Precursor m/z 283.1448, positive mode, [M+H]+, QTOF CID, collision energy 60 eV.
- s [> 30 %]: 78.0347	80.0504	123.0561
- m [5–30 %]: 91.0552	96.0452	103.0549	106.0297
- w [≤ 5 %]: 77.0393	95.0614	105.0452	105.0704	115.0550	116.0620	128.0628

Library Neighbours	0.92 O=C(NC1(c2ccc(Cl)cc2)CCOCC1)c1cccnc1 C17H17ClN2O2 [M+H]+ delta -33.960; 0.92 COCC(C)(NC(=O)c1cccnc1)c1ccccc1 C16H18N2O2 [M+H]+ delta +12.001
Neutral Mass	282.1368
Candidate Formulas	C10H18N8S (0.0 ppm), C17H18N2O2 (+2.5 ppm), C7H19FN8OS (-4.0 ppm), C16H23ClO2 (-4.0 ppm); 22 CHNOPSFCl formulas within 10 ppm
Formula	C17H18N2O2
Smiles	O=C(NC1(c2ccccc2)CCOCC1)c1cccnc1
